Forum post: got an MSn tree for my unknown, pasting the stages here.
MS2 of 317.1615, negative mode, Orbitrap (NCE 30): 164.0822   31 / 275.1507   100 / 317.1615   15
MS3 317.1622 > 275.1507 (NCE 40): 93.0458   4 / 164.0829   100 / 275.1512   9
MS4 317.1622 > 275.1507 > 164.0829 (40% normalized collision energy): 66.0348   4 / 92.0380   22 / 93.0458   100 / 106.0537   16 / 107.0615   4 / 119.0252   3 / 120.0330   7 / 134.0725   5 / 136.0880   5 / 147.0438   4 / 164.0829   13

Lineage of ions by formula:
C16H21N4O3- -(C2H2O)-> C14H19N4O2- -(C6H9NO)-> C8H10N3O-
{"adduct": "[M-H]-", "formula": "C16H22N4O3", "smiles": "CC(=O)N1CCCC(C(=O)Nc2cc(C(=O)N(C)C)ccn2)C1"}
